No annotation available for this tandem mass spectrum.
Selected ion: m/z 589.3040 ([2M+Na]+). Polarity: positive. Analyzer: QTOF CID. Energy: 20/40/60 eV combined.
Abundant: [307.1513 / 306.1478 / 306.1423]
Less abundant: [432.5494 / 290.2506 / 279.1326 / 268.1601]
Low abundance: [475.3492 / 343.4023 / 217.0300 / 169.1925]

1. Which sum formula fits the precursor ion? C36H42N2NaO4+
2. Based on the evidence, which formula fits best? C18H21NO2
3. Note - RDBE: 9
4. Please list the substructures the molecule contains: amide; benzene ring; furan
5. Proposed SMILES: O=C(Cc1coc2cc3c(cc12)CCC3)NC1CCCC1
6. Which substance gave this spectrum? N-cyclopentyl-2-{5H,6H,7H-indeno[5,6-b]furan-3-yl}acetamide
